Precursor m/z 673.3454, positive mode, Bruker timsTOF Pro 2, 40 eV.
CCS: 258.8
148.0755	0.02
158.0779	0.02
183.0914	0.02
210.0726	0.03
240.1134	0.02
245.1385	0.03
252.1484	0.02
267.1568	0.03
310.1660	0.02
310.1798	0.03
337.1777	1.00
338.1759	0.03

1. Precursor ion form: [2M+H]+
2. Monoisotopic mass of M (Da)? 336.1699
3. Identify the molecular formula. C18H20N6O
4. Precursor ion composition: C36H41N12O2+
5. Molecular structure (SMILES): c1(C)c(C(=O)N2CCC(CN)C2)nnn1-c1cccc2ncccc12
